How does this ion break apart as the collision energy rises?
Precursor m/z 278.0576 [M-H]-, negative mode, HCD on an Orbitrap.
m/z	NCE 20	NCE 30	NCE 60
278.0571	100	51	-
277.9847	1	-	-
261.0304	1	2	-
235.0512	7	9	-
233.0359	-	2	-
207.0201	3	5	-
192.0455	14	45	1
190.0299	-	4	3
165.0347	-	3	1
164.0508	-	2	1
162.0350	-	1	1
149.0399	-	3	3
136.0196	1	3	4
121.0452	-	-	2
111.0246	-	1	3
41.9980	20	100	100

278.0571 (C12H9FN3O4-) is most intense at low collision energy but is overtaken by 41.9980 (CNO-) at high collision energy.
1. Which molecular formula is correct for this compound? C12H10FN3O4
2. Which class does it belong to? Azolidines / Imidazolidines
3. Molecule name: Fidarestat
4. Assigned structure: NC(=O)C1CC2(NC(=O)NC2=O)c2cc(F)ccc2O1
